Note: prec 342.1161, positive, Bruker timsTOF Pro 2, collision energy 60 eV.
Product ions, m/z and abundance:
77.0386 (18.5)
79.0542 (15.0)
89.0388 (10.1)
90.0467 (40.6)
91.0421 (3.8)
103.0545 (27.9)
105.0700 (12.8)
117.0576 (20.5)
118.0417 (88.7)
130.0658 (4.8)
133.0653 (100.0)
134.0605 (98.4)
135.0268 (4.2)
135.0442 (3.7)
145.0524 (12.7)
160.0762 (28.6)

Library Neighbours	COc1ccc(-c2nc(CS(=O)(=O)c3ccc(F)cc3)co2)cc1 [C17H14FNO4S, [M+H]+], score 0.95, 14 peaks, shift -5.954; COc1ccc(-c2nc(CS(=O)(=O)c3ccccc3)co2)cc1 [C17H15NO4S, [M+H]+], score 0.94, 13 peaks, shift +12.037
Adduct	[M+H]+
Formula	C19H19NO3S
Fragments	160.0762 C10H10NO+; 134.0605 C8H8NO+; 117.0576 C8H7N+; 105.0700 C8H9+; 103.0545 C8H7+; 90.0467 C7H6+; 79.0542 C6H7+; 77.0386 C6H5+
Rdbe	11
Groups	methoxy; benzene ring
Smiles	COc1ccc(-c2nc(CS(=O)CCc3ccccc3)co2)cc1
